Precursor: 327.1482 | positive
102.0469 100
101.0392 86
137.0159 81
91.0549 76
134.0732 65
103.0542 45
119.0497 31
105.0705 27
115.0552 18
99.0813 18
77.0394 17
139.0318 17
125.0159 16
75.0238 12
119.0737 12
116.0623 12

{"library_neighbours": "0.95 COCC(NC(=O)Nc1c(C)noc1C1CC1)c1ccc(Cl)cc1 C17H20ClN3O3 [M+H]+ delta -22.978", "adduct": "[M+H]+", "formula": "C16H23ClN2O3", "diagnostic_ions": "125.0159 = chlorobenzyl, 91.0549 = benzyl/tropylium, 77.0394 = phenyl", "smiles": "COCC(NC(=O)NCC1CCOCC1)c1ccc(Cl)cc1", "name": "1-[1-(4-chlorophenyl)-2-methoxyethyl]-3-[(oxan-4-yl)methyl]urea", "instrument": "Bruker timsTOF Pro 2", "collision_energy": "60 eV", "ccs": "181.7"}
